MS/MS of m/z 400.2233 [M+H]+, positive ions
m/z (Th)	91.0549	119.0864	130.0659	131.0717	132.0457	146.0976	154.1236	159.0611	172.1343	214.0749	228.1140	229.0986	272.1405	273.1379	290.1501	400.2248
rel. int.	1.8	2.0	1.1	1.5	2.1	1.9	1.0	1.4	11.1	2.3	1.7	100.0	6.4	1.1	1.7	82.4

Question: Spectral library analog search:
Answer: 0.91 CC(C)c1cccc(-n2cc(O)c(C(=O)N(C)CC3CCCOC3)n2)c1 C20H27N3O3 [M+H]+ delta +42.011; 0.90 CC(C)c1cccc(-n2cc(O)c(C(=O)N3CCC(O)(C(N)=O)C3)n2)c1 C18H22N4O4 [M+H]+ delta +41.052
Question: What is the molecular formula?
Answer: C22H29N3O4
Question: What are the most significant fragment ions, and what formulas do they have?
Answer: 272.1405 C15H18N3O2+, 229.0986 C13H13N2O2+, 172.1343 C9H18NO2+
Question: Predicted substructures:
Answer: amide; benzene ring; pyrazole
Question: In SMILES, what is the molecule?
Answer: CC(C)c1cccc(-n2cc(O)c(C(=O)N3CCOCC4(CCOCC4)C3)n2)c1
Question: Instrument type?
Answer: Bruker timsTOF Pro 2
Question: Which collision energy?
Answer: stepped 20/40/60 eV
Question: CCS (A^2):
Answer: 195.2
